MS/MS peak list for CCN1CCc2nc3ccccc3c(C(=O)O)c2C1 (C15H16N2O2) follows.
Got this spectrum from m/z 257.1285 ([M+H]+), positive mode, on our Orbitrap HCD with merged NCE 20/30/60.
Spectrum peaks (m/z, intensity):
200.0705 999 C12H10NO2+
257.1282 944 C15H17N2O2+
58.0650 512 C3H8N+
172.0754 269 C11H10NO+
144.0803 123 C10H10N+
170.0965 73 C12H12N+
202.0862 55 C12H12NO2+
158.0962 54 C11H12N+
